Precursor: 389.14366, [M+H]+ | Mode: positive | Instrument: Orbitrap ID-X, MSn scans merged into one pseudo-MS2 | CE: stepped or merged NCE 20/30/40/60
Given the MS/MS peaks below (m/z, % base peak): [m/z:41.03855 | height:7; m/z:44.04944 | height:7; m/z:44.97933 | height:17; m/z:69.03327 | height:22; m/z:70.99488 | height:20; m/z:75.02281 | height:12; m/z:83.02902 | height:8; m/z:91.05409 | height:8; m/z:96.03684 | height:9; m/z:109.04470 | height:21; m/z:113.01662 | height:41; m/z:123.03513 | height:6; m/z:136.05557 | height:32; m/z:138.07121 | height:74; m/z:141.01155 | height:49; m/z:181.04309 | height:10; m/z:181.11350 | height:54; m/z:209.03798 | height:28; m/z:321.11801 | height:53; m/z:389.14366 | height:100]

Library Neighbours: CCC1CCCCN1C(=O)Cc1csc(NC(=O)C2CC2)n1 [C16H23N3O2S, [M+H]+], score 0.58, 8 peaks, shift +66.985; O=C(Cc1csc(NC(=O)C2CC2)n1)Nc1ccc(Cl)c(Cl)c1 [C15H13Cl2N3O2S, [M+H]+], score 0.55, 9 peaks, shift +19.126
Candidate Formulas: C14H22ClFN8S (+0.8 ppm), C19H21FN4O2S (-1.4 ppm), C22H20N4OS (+1.5 ppm), C17H15F3N8 (-2.0 ppm), C18H20N4O6 (-4.9 ppm); 67 CHNOPSFCl formulas within 5 ppm
Formula: C19H21FN4O2S
Fragments: 321.11801 C15H18FN4OS+, 209.03798 C9H9N2O2S+, 181.11350 C10H14FN2+, 141.01155 C5H5N2OS+, 138.07121 C8H9FN+, 136.05557 C8H7FN+, 113.01662 C4H5N2S+, 69.03327 C4H5O+
Smiles: O=C(Nc1nc(CC(=O)N2CCN(c3ccc(F)cc3)CC2)cs1)C1CC1
